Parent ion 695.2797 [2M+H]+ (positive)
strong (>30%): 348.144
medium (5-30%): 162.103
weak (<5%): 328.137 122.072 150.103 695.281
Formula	C17H16F3N5
Fragments	348.144 C17H17F3N5+; 328.137 C17H16F2N5+; 162.103 C9H12N3+
Smiles	N#Cc1ccc(C(F)(F)F)c(NCc2nnc(C3CC3)n2C2CC2)c1
Instrument	Bruker timsTOF Pro 2
Collision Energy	stepped 20/40/60 eV
Ccs	239.5
